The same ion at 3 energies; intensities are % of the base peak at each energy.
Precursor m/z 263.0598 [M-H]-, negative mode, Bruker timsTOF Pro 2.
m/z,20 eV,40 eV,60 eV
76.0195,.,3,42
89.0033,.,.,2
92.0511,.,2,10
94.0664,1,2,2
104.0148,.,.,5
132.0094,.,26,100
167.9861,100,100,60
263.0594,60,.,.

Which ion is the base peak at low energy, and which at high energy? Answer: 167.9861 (C7H3ClNO2-) and 132.0094 (C7H2NO2-), respectively.
Formula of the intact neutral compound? C13H13ClN2O2
Identity: N-(4-chloro-2-hydroxyphenyl)-1-cyanocyclopentane-1-carboxamide
Propose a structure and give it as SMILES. C1(C#N)(C(=O)Nc2ccc(Cl)cc2O)CCCC1
